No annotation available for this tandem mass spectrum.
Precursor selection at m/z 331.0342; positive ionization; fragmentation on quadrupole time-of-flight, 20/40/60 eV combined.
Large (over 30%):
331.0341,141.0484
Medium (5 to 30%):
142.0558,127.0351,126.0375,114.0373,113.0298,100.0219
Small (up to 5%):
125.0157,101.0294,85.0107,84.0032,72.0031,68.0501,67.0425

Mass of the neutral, [M+H]+ basis: 331.0342 - 1.0073 = 330.0269 Da
Formula: C13H15ClN2O2S2, +1.7 ppm, RDBE 7 (one of 116 candidates at 10 ppm).
Explained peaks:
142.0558 C6H10N2S+, loss of C7H6ClO2S
141.0484 C6H9N2S+, loss of C7H7ClO2S
126.0375 C6H8NS+, loss of C7H8ClNO2S
114.0373 C5H8NS+, loss of C8H8ClNO2S
113.0298 C5H7NS+, loss of C8H9ClNO2S
100.0219 C4H6NS+, loss of C9H10ClNO2S
Cleaved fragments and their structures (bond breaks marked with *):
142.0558 *NCc1sc(C)nc1C
141.0484 *NCc1sc(C)nc1C
126.0375 *Cc1sc(C)nc1C
114.0373 *c1sc(C)nc1C
With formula C13H15ClN2O2S2, the structure that explains the spectrum is Cc1nc(C)c(CNS(=O)(=O)c2cc(Cl)ccc2C)s1.
